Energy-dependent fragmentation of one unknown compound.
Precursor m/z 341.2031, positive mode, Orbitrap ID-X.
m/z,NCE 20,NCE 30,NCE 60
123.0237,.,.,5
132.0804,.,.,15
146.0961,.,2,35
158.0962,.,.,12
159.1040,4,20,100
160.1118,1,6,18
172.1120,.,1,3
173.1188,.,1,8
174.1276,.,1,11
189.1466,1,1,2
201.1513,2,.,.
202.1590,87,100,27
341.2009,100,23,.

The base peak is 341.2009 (C21H26FN2O+) when the collision energy is low and 159.1040 (C11H13N+) when it is high.
{"adduct": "[M+H]+", "formula": "C21H25FN2O", "smiles": "CCCN1CCCc2cc(CCNC(=O)c3ccccc3F)ccc21"}
